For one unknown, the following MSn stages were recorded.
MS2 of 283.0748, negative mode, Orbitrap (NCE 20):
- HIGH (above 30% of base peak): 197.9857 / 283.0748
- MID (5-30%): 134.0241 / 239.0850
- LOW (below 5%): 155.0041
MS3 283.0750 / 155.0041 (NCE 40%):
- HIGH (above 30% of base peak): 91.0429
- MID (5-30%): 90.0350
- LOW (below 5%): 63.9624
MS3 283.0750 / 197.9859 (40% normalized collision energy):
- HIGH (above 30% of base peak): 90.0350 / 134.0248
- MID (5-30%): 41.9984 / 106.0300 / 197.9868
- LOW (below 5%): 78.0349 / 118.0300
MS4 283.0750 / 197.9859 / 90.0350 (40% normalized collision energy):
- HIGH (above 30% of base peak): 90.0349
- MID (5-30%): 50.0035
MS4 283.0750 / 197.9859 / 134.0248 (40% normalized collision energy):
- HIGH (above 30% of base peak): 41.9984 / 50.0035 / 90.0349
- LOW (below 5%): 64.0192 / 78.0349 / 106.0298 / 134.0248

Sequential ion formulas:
C12H15N2O4S-, minus C6H10NO2 gives C6H5NO2S-
C12H15N2O4S-, minus C5H11N gives C7H4NO4S-, minus CO4S gives C6H4N-
C12H15N2O4S-, minus C5H11N gives C7H4NO4S-, minus O2S gives C7H4NO2-
Which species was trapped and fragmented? [M-H]-. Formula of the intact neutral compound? C12H16N2O4S. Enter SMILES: O=C(O)c1ccccc1NS(=O)(=O)N1CCCCC1.
